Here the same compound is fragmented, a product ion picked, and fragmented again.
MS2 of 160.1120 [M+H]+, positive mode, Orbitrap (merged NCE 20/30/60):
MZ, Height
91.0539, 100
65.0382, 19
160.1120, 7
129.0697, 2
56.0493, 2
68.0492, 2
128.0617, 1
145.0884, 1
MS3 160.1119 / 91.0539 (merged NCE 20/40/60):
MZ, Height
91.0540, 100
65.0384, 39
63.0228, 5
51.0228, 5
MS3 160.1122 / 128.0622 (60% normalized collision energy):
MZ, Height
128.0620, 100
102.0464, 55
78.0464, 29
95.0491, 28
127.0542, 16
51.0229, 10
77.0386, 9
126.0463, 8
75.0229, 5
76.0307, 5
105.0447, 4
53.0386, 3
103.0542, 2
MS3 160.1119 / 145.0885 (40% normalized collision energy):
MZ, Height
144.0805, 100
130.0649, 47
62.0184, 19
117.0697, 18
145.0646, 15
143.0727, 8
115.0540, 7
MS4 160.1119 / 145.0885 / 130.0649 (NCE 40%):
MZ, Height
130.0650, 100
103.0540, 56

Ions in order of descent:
C11H14N+, minus C4H7N gives C7H7+
C11H14N+, minus CH6N gives C10H8+
C11H14N+, minus CH3 gives C10H11N+, minus CH3 gives C9H8N+
1. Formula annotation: C11H13N
2. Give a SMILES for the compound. C#CCN(C)Cc1ccccc1
3. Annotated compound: pargyline
